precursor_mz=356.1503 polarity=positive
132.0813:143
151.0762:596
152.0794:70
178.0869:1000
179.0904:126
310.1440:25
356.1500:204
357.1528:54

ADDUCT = [M+H]+
CANDIDATE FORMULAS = C14H27Cl2N3O3 (+0.2 ppm), C18H26FNOS2 (-2.7 ppm), C20H21NO5 (+3.0 ppm), C14H22N5O4P (+5.9 ppm); 61 CHNOPSFCl formulas within 10 ppm
FORMULA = C20H21NO5
PRECURSOR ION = C20H22NO5+
FRAGMENTS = 178.0869 C10H12NO2+, 151.0762 C9H11O2+, 132.0813 C9H10N+
SMILES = COc1cccc(OC)c1CC(=O)N1CCc2ccccc2C1C(=O)O
INSTRUMENT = Bruker timsTOF Pro 2
COLLISION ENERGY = 20 eV
CCS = 180.2
